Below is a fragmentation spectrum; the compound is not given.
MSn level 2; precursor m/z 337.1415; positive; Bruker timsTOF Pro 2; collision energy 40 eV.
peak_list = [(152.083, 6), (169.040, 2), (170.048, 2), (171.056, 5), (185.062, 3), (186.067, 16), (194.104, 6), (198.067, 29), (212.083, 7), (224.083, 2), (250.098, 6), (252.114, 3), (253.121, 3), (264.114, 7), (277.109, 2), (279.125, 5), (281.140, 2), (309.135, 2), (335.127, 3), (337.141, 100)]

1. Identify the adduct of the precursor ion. [M+H]+
2. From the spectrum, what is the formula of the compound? C17H16N6O2
3. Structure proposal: O=c1nc(C2CCN(c3ncnc4c3oc3ccccc34)CC2)[nH][nH]1
